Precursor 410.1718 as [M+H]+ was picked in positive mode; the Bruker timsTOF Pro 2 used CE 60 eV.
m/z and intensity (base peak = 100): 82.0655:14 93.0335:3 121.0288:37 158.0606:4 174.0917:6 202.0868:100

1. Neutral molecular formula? C22H23N3O5
2. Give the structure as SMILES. COC(=O)CNC(=O)c1ccc(NC(=O)c2ccc(N3CCCCC3=O)cc2)cc1
